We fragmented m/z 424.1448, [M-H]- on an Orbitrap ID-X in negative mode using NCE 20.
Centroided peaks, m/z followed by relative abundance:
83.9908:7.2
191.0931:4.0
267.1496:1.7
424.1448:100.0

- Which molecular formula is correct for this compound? C21H23N5O3S
- Assigned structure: O=C(c1cncs1)N1CCC(Cc2cn(CCc3ccccc3)nn2)(C(=O)O)CC1
